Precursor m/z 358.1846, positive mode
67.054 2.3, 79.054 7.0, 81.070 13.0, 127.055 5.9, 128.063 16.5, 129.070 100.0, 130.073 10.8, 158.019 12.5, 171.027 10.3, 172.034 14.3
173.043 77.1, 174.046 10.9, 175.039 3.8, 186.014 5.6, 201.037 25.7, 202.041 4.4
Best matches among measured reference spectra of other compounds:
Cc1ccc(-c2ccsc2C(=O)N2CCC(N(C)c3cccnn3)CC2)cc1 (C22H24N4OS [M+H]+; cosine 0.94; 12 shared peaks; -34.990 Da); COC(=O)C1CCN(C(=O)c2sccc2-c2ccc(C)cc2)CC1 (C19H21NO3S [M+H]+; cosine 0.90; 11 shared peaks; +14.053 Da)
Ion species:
[M+H]+
Formula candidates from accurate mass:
C21H27NO2S (+3.0 ppm), C18H23N5O3 (-7.7 ppm), C10H25ClFN9O2 (-8.5 ppm); 49 CHNOPSFCl formulas within 10 ppm
Give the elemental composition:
C21H27NO2S
Annotate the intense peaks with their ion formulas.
201.037 C12H9OS+, 173.043 C11H9S+, 172.034 C11H8S+, 158.019 C10H6S+, 81.070 C6H9+
Top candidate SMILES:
c1(-c2ccc(C)cc2)ccsc1C(=O)NCCCC1CCCCC1O
Instrument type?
Bruker timsTOF Pro 2
Which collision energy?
60 eV
CCS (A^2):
189.3
